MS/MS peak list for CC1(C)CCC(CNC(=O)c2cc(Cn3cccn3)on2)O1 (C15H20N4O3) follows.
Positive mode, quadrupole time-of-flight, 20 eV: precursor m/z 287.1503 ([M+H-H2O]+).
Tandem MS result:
# intense (over 30%)
95.0861	150.0672
# moderate (5 to 30%)
193.0733	205.0734	219.0853	287.1505
# faint (up to 5%)
67.0547	69.0705	82.0300	162.0677	163.0504	231.0875
Ion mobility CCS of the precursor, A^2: 170.6
